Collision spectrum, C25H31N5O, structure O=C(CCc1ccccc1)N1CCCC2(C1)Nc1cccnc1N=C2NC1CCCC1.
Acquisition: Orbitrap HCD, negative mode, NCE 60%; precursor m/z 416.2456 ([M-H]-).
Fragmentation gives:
108.0562; 4,
118.0405; 10 (C6H4N3-),
144.0561; 4 (C8H6N3-),
162.0916; 4 (C10H12NO-),
170.0718; 6 (C10H8N3-),
171.0670; 4 (C9H7N4-),
199.0981; 54 (C11H11N4-),
201.1135; 2 (C11H13N4-),
213.1141; 4 (C12H13N4-),
241.1442; 5 (C14H17N4-),
284.1873; 100 (C16H22N5-),
331.1558; 4 (C20H19N4O-)
